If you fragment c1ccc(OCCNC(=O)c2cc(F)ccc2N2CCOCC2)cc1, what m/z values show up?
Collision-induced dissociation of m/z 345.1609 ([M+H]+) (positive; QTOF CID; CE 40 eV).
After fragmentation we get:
# above 30% of base peak
162.0719	178.0671	150.0721	208.0777	123.0247
# 5-30%
164.0514	190.0673	136.0561	135.0484	115.0546	135.0612	161.0637
